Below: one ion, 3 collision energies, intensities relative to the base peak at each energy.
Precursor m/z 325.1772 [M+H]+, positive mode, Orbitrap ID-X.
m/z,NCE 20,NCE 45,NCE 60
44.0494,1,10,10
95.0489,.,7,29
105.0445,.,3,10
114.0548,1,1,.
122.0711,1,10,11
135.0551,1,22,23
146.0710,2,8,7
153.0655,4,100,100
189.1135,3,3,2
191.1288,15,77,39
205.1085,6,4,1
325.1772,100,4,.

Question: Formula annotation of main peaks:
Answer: 191.1288 C10H15N4+, 135.0551 C7H7N2O+, 122.0711 C6H8N3+, 105.0445 C6H5N2+, 95.0489 C6H7O+, 44.0494 C2H6N+
Question: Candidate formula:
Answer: C17H20N6O
Question: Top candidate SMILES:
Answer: O=C(c1cc(C2CC2)[nH]n1)N1CC2CN(c3ncccn3)CC2C1
